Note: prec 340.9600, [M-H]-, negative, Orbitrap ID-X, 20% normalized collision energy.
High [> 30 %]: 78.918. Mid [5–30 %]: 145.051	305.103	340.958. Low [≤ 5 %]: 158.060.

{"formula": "C12H11BrN2O3S"}
